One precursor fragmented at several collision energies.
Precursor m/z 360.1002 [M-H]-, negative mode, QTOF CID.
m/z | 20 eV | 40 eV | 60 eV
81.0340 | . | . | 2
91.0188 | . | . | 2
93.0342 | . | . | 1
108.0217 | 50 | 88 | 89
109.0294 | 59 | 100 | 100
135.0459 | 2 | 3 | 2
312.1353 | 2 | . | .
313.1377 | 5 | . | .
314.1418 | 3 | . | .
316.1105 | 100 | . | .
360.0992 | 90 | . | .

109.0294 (C6H5O2-) becomes the base peak at high energy, while 316.1105 (C18H19ClNO2-) holds that role at low energy.
Q: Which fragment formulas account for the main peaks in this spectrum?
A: 316.1105 C18H19ClNO2-, 109.0294 C6H5O2-
Q: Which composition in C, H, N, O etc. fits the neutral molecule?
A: C19H20ClNO4
Q: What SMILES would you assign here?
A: c1cc(Cl)c(CN(CC)CC2COc3ccccc3O2)c(C(=O)O)c1
